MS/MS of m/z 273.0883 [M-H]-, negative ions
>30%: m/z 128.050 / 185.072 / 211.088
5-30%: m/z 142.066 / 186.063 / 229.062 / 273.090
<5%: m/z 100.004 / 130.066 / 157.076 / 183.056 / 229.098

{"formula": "C14H14N2O4", "smiles": "C(=O)(O)C(NC(=O)c1cccc2cccnc12)C(C)O", "instrument": "Bruker timsTOF Pro 2", "collision_energy": "20 eV", "ccs": "166.7"}
